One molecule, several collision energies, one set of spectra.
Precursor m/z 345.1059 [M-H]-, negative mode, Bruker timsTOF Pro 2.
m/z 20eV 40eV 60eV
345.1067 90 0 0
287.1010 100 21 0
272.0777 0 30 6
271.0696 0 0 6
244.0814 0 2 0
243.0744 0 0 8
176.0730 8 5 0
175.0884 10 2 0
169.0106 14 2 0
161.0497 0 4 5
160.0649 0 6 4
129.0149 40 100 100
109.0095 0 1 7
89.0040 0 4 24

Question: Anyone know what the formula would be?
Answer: C18H16F2N2O3
Question: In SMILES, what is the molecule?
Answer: CN1C(=O)CCc2cc(NC(=O)COc3ccc(F)c(F)c3)ccc21
